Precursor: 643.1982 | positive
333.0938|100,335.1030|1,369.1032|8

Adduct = [2M+Na]+
Formula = C14H13F3N4O
Fragments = 333.0938 C14H13F3N4NaO+
Instrument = Bruker timsTOF Pro 2
Collision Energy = stepped 20/40/60 eV
Ccs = 250.4
